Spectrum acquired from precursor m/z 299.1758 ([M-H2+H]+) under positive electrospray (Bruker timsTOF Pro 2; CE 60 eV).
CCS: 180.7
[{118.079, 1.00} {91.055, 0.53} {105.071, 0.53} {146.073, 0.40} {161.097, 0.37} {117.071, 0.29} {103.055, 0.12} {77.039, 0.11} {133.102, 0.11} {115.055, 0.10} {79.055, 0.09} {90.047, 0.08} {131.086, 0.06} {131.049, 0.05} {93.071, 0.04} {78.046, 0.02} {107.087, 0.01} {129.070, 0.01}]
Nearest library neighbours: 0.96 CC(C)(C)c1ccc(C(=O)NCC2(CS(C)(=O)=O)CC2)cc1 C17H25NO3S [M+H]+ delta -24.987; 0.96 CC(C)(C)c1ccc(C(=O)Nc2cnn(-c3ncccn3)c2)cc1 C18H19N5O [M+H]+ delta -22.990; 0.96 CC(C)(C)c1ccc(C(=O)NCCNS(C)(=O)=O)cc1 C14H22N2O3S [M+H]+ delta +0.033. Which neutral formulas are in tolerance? C18H24N2O2 (+1.3 ppm), C13H27F3N2S (-1.8 ppm), C15H25FN2O3 (-2.5 ppm), C8H25FN8OS (-4.8 ppm); 17 CHNOPSFCl formulas within 10 ppm. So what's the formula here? C18H24N2O2. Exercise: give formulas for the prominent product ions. 118.079 C9H10+; 105.071 C8H9+; 91.055 C7H7+. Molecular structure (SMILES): O=C(NCC1CCOC1c1ccccc1)NC1C=CCCC1. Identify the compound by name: 1-(cyclohex-2-en-1-yl)-3-{[(2S,3R)-2-phenyloxolan-3-yl]methyl}urea.
